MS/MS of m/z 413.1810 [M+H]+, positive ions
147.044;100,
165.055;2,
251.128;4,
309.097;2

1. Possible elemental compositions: C20H28O9 (+0.9 ppm), C17H20F4N8 (-2.4 ppm), C21H30ClFN2OS (-3.4 ppm), C15H28F4O8 (+4.1 ppm), C13H25FN6O8 (+4.7 ppm); 68 CHNOPSFCl formulas within 5 ppm
2. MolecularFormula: C20H28O9
3. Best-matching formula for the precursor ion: C20H29O9+
4. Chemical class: Fatty acyl glycosides
5. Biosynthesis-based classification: Shikimates and Phenylpropanoids; Phenylpropanoids (C6-C3)
6. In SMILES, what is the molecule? CC(CC(C)OC1OC(CO)C(O)C(O)C1O)OC(=O)C=Cc1ccc(O)cc1
7. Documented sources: Vaccinium myrtillus
8. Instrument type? Orbitrap ID-X
9. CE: 20% (normalized)
